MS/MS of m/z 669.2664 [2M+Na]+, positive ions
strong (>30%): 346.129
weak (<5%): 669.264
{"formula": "C17H17N5O2", "instrument": "Bruker timsTOF Pro 2", "collision_energy": "20/40/60 eV combined", "ccs": "259.3"}
